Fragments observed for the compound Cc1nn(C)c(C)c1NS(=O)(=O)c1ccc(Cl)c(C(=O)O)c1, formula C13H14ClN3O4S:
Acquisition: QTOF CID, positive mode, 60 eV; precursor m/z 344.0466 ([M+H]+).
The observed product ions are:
strong (30-100%) at m/z 124.0877 [C6H10N3+], 107.0608 [C6H7N2+].
medium (5-30%) at m/z 110.0716 [C5H8N3+], 83.0605, 84.0685, 137.9872.
weak (0-5%) at m/z 97.0752 [C5H9N2+], 80.0506 [C5H6N+].
Ion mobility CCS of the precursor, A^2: 170.3
